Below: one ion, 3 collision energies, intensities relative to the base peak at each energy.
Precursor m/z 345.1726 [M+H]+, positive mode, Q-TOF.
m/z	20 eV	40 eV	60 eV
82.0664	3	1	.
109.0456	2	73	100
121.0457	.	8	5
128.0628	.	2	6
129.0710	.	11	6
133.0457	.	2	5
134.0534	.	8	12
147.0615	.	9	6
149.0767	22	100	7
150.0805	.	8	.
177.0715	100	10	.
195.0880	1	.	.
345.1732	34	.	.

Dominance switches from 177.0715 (C11H10FO+) to 109.0456 (C7H6F+) across the collision energy range.
Formula	C18H21FN4O2
Smiles	O=C(N1CCC(O)(Cn2ccnn2)C1)C1(Cc2ccccc2F)CC1
